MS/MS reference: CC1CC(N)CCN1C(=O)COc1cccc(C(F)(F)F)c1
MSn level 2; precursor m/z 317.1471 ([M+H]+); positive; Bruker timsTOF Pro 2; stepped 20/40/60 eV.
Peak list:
[300.1214, 999] [145.0263, 779] [175.0368, 467] [317.1480, 452] [272.1267, 349] [98.0970, 269]
[127.0359, 250] [147.0423, 116]
